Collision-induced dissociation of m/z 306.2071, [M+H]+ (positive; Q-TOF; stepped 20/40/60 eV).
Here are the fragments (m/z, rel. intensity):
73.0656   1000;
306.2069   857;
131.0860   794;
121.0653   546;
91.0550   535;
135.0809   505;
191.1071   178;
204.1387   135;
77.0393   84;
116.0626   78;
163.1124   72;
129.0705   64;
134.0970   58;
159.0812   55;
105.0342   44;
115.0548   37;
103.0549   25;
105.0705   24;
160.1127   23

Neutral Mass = 305.1991
Precursor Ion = C18H28NO3+
Fragments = 204.1387 C13H18NO+, 191.1071 C12H15O2+, 163.1124 C11H15O+, 131.0860 C10H11+, 116.0626 C9H8+, 91.0550 C7H7+, 77.0393 C6H5+, 73.0656 C4H9O+
Diagnostic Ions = 91.0550 = benzyl/tropylium; 77.0393 = phenyl
Formula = C18H27NO3
Rdbe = 6
Groups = ester; methoxy; secondary amine; benzene ring
Smiles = COC(=O)C(C)(C)C(NC(C)C1CCOC1)c1ccccc1
